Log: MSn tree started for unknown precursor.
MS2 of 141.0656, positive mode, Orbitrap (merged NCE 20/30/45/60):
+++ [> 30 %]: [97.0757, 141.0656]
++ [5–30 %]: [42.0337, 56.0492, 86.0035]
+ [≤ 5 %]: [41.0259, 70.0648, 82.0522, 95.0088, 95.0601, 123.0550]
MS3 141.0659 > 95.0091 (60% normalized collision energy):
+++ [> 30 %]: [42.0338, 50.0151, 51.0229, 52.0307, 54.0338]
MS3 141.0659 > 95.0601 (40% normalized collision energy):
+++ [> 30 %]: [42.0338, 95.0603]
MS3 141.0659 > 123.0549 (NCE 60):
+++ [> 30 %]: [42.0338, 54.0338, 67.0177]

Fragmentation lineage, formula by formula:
C6H9N2O2+ -(CH2O2)-> C5H7N2+
C6H9N2O2+ -(H2O)-> C6H7N2O+
{"adduct": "[M+H]+", "formula": "C6H8N2O2", "smiles": "Cc1n[nH]c(C)c1C(=O)O", "name": "3,5-Dimethyl-1H-pyrazole-4-carboxylic Acid"}
